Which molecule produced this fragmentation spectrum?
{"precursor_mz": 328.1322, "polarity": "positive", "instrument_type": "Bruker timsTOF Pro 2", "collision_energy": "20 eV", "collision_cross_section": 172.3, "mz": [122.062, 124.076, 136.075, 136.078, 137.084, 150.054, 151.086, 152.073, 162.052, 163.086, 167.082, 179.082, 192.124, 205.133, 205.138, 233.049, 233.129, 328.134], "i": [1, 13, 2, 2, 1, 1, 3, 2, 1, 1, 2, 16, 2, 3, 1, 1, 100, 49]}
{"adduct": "[M+H]+", "formula": "C14H21N3O4S", "name": "N-methyl-1-(4,5,6,7-tetrahydro-1,2-benzoxazole-3-carbonyl)piperidine-4-sulfonamide", "smiles": "CNS(=O)(=O)C1CCN(C(=O)c2noc3c2CCCC3)CC1"}
